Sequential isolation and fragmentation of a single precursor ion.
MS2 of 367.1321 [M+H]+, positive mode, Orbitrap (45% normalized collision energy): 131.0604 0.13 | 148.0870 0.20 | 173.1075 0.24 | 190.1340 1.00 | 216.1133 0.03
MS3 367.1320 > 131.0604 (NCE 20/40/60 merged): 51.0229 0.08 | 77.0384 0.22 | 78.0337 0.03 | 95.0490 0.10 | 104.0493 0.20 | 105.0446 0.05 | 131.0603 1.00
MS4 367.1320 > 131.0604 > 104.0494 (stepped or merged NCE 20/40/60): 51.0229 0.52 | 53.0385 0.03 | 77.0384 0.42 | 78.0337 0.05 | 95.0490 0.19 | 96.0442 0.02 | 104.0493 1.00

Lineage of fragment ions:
C20H20ClN4O+ -(C12H13ClN2O)-> C8H7N2+ -(CHN)-> C7H6N+
Formula	C20H19ClN4O
Smiles	CCCn1cnc2cc(CNC(=O)c3cc4cc(Cl)ccc4[nH]3)ccc21
Name	5-CHLORO-N-[(1-PROPYL-1H-1,3-BENZODIAZOL-5-YL)METHYL]-1H-INDOLE-2-CARBOXAMIDE
